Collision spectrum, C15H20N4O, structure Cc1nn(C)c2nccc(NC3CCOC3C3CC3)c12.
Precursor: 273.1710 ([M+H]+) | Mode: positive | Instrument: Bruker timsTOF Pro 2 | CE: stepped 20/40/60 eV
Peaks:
> 30 %: 273.172 [C15H21N4O+]. 5–30 %: 119.060 132.058 [C7H6N3+] 147.080 162.102 163.098 [C8H11N4+] 187.098 [C10H11N4+] 243.161 [C14H19N4+]. ≤ 5 %: 77.039 [C6H5+] 91.054 [C7H7+] 92.051 [C6H6N+] 104.050 146.072 [C8H8N3+] 147.067 [C7H7N4+] 201.113 [C11H13N4+].
Collision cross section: 165.9
